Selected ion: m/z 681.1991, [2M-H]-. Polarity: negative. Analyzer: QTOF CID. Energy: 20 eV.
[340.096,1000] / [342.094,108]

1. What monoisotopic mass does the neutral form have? 341.1030
2. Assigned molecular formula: C16H20ClNO5
3. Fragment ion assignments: 340.096 C16H19ClNO5-
